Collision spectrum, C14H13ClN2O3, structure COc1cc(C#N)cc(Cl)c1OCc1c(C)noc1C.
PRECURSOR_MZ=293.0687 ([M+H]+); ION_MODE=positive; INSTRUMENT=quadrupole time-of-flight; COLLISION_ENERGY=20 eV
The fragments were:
110.060	100	C6H8NO+
82.065	60	C5H8N+
293.069	39	C14H14ClN2O3+
111.068	35	C6H9NO+
83.073	31	C5H9N+
68.050	19	C4H6N+
94.065	4	C6H8N+
96.045	4	C5H6NO+
83.036	4	C4H5NO+
196.017	2	C9H7ClNO2+
CCS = 169.1
